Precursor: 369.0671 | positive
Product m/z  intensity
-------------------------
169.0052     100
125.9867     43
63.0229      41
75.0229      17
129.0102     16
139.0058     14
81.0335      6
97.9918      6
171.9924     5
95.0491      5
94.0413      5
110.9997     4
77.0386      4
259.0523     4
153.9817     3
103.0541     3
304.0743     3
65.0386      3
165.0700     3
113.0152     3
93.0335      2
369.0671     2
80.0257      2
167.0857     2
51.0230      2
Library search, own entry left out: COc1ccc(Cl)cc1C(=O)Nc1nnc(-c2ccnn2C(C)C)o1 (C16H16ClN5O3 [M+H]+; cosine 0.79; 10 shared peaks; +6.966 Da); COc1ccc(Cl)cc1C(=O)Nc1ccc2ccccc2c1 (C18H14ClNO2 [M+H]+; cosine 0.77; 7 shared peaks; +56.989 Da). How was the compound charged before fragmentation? [M+H]+. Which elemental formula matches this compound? C16H17ClN2O4S. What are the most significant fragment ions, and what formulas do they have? 169.0052 C8H6ClO2+; 129.0102 C6H6ClO+; 125.9867 C6H3ClO+; 97.9918 C5H3Cl+; 75.0229 C6H3+. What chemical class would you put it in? Benzenesulfonamides. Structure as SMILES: COc1ccc(Cl)cc1C(=O)NCCc1ccc(S(N)(=O)=O)cc1. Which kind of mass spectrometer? Orbitrap ID-X, MSn scans merged into one pseudo-MS2. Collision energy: merged NCE 20/30/40/60.
